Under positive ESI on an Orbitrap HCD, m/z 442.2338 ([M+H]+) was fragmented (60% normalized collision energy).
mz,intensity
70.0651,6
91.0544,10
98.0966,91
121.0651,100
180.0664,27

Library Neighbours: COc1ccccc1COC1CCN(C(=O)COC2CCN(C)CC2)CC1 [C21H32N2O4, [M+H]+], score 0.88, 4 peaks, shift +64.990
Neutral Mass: 441.2264
Candidate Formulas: C24H31N3O5 (+0.3 ppm), C19H32ClN7O3 (+2.3 ppm), C17H34ClF2N7S (+2.8 ppm), C23H34F2NO3P (+4.7 ppm); 49 CHNOPSFCl formulas within 5 ppm
Formula: C24H31N3O5
Fragments: 121.0651 C8H9O+, 98.0966 C6H12N+, 91.0544 C7H7+, 70.0651 C4H8N+
Smiles: COc1cccc(CNC(=O)C2(C)CCCN(C(=O)Nc3cc(OC)cc(OC)c3)C2)c1
Name: N1-(3,5-DIMETHOXYPHENYL)-N3-[(3-METHOXYPHENYL)METHYL]-3-METHYLPIPERIDINE-1,3-DICARBOXAMIDE
